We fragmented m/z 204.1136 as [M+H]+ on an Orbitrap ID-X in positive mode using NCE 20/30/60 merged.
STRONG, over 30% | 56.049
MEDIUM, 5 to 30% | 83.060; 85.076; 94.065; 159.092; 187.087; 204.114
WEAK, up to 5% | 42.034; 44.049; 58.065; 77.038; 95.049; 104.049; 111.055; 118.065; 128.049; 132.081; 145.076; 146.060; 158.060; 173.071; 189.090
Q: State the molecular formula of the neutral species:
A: C11H13N3O
Q: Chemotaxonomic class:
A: Pyrazoles
Q: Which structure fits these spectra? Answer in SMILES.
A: Cc1c(N)c(=O)n(-c2ccccc2)n1C
Q: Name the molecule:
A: 4-Aminoantipyrine
